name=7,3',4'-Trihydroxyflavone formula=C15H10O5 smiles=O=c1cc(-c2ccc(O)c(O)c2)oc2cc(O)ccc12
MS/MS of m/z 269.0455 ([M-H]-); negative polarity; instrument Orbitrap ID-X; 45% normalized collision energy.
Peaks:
Big peaks (30-100%): m/z 133.030 [C8H5O2-]
Mid-size peaks (5-30%): m/z 91.019 [C6H3O-] 135.009 153.020 213.055 269.045 [C15H9O5-]
Small peaks (0-5%): m/z 169.066 197.061 201.056 224.048 [C14H8O3-] 225.055 [C14H9O3-] 241.050 [C14H9O4-]
